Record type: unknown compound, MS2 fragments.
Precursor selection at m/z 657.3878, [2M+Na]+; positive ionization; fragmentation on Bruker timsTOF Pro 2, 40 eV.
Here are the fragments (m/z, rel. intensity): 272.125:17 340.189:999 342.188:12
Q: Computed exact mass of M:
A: 317.1991
Q: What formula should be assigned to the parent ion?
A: C38H54N2NaO6+
Q: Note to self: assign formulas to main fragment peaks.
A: 340.189 C19H27NNaO3+
Q: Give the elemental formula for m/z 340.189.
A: C19H27NNaO3+
Q: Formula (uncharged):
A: C19H27NO3
Q: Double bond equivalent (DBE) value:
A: 7
Q: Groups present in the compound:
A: amide, methoxy, benzene ring, piperidine, prenyl
Q: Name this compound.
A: 4-(methoxymethyl)-1-{3-[(3-methylbut-2-en-1-yl)oxy]benzoyl}piperidine
Q: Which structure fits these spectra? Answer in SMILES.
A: COCC1CCN(C(=O)c2cccc(OCC=C(C)C)c2)CC1
